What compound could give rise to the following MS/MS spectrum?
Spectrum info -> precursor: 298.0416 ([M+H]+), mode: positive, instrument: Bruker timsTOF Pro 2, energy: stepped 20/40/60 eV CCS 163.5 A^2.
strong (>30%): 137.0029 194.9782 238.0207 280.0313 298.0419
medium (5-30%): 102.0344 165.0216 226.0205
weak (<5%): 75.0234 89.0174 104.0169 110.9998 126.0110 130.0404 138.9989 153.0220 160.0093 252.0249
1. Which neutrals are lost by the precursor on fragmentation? H2O (water) to 280.0313; C2H4O2 (acetic acid) to 238.0207
2. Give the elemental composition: C12H12ClN3O2S
3. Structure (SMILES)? c1cccc(-c2nnc(N(C)CCC(=O)O)s2)c1Cl
